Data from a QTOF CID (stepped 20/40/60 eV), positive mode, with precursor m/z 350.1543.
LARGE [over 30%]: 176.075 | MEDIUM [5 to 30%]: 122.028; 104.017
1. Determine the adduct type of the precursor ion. [M+H]+
2. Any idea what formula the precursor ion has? C17H24N3O3S+
3. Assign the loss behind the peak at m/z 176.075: C10H10N2O
4. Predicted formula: C17H23N3O3S
5. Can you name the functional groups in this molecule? tertiary amine; benzene ring
6. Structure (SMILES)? n1oc(CN2CCS(=O)(=O)CCC2C)nc1CCc1ccccc1
